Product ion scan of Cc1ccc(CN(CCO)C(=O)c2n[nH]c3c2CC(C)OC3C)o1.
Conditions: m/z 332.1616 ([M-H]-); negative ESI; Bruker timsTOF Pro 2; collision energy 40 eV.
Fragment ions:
86.0248, 2 (C3H4NO2-) | 107.0612, 100 (C6H7N2-) | 109.0397, 4 (C5H5N2O-) | 111.0449, 5 | 124.0766, 3 (C7H10NO-) | 151.0514, 4 (C7H7N2O2-) | 151.0875, 38 (C8H11N2O-) | 154.0881, 3 (C8H12NO2-) | 164.0827, 3 (C8H10N3O-) | 176.0829, 8 (C9H10N3O-) | 194.0935, 21 (C9H12N3O2-) | 195.0774, 7 (C9H11N2O3-) | 238.1198, 8 (C11H16N3O3-) | 243.1008, 3 | 244.1099, 4 (C13H14N3O2-) | 245.1279, 3
